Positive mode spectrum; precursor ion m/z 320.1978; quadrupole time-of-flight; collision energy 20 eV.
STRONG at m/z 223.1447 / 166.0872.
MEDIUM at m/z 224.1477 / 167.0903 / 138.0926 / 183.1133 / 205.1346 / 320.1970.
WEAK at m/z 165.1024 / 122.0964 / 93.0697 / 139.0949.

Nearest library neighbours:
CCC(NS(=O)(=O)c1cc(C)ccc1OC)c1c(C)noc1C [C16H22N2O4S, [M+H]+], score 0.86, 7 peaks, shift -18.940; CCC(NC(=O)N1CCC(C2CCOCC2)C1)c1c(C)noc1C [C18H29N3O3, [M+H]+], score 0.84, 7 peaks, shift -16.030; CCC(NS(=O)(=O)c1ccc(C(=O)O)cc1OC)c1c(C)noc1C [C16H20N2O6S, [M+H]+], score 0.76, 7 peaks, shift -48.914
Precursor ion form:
[M+H]+
MONOISOTOPIC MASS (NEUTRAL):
319.1896
Based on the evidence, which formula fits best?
C17H25N3O3
Groups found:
alcohol, urea, pyrrolidine
Structure, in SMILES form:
o1nc(C)c(C(CC)NC(=O)N2CC3CC4CC3C2C4O)c1C
